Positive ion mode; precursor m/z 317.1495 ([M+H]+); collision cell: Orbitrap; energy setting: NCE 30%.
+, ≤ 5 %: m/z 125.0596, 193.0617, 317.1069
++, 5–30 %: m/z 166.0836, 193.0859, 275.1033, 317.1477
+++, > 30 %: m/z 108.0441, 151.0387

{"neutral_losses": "C3H6 (propene) to 275.1033", "formula": "C17H20N2O4", "smiles": "CC(C)Oc1ccc(C(=O)NN=Cc2ccc(C)o2)cc1OC"}
